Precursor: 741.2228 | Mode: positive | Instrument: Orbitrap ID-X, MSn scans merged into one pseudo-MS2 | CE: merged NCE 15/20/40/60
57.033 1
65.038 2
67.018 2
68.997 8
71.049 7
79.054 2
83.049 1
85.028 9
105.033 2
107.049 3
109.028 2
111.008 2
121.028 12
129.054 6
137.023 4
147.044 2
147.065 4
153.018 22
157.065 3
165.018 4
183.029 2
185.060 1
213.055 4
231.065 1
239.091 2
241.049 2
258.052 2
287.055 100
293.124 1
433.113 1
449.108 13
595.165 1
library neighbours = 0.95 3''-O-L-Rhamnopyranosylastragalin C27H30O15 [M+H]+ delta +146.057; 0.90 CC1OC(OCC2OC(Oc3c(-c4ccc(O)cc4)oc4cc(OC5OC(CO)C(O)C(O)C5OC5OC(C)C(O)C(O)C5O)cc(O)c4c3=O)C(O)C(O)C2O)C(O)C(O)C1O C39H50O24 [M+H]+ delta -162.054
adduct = [M+H]+
formula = C33H40O19
fragments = 449.108 C21H21O11+, 287.055 C15H11O6+, 153.018 C7H5O4+
diagnostic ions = 153.018 = flavonoid A-ring RDA ion (1,3A+)
class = Phenylpropanoids and polyketides > Flavonoids > Flavonoid glycosides
np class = Shikimates and Phenylpropanoids > Flavonoids
smiles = O(c1c(-c2ccc(O)cc2)oc2cc(O)cc(O)c2c1=O)C1OC(COC2OC(C)C(O)C(O)C2O)C(O)C(O)C1OC1OC(C)C(O)C(O)C1O
name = Clitorin
reported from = Lysimachia nummularia, Lysimachia fortunei, Lysimachia christinae, among others
